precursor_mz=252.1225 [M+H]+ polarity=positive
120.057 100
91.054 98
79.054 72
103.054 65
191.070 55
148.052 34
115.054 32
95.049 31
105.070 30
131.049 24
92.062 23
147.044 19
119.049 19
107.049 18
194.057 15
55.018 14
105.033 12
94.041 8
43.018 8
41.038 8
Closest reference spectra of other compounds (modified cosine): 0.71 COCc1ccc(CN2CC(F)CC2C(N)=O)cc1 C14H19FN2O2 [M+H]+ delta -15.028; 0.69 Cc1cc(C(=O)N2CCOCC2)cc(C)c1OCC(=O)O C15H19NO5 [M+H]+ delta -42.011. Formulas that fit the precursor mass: C11H19F2NOS (-1.3 ppm), C8H18ClN5O2 (+1.3 ppm), C13H17NO4 (-2.1 ppm), C14H18FNS (+3.3 ppm); 5 CHNOPSFCl formulas within 5 ppm. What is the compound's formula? C13H17NO4. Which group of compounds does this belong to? Benzenoids > Benzene and substituted derivatives > Benzoic acids and derivatives. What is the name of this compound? Alibendol. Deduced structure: C=CCc1cc(OC)c(O)c(C(=O)NCCO)c1. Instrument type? Orbitrap ID-X. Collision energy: NCE 60%.
